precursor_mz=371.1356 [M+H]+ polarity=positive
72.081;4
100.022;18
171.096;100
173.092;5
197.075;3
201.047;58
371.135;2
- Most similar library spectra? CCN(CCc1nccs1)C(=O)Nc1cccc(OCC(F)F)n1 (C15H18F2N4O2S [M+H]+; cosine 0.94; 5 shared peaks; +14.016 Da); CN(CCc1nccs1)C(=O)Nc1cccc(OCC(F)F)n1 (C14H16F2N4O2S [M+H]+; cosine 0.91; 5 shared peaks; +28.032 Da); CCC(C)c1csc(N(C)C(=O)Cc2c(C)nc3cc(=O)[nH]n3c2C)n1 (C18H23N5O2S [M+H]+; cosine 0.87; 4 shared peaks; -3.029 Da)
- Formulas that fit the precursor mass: C18H24ClFN2OS (+0.4 ppm), C16H20F2N4O2S (+2.2 ppm), C11H20F6N4OS (+5.7 ppm); 111 CHNOPSFCl formulas within 10 ppm
- Predicted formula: C16H20F2N4O2S
- Structural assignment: CC(C)N(CCc1nccs1)C(=O)Nc1cccc(OCC(F)F)n1
- Instrument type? Bruker timsTOF Pro 2
- Which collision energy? 20 eV
- CCS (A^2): 184.5
